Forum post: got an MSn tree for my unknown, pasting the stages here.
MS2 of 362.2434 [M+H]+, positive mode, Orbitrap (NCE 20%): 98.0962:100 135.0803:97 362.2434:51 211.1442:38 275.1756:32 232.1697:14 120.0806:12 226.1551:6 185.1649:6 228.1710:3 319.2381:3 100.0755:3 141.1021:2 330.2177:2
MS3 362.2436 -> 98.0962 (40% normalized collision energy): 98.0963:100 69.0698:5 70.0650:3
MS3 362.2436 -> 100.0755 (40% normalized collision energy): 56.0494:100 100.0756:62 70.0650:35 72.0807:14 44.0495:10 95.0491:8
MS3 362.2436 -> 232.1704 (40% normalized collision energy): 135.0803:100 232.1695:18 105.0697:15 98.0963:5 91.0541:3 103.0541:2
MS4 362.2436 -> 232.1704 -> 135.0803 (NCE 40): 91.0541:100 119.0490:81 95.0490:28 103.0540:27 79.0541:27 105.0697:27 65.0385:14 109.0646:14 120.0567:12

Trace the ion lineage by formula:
C20H32N3O3+ -(C14H20N2O3)-> C6H12N+
C20H32N3O3+ -(C15H22N2O2)-> C5H10NO+
FORMULA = C20H31N3O3
SMILES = c1cc(CNC(=O)N2CCC(CN3CCOCC3)CC2)ccc1COC
